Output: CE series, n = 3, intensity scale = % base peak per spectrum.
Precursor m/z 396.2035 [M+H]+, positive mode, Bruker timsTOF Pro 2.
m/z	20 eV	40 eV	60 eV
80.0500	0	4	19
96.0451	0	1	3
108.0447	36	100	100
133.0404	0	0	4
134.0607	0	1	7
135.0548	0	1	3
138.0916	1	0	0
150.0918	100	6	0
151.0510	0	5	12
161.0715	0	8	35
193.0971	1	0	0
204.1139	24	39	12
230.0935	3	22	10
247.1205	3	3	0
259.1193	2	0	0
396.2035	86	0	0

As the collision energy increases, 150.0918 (C9H12NO+) gives way to 108.0447 (C6H6NO+) as the dominant ion.
Determine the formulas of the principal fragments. 230.0935 C12H12N3O2+, 204.1139 C11H14N3O+, 161.0715 C9H9N2O+, 151.0510 C7H7N2O2+, 150.0918 C9H12NO+, 108.0447 C6H6NO+, 80.0500 C5H6N+. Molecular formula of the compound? C21H25N5O3. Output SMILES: CCCOc1ccc(CNC(=O)N2CCN(c3nc4ccccc4o3)CC2)cn1.
